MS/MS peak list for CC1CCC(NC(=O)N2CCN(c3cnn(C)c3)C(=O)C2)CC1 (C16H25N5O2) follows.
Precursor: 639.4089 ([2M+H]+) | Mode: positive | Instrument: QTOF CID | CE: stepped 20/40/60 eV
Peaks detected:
strong (> 30 %): 320.208
medium (5–30 %): 124.087,153.114,179.094,181.112,224.118
weak (≤ 5 %): 181.102
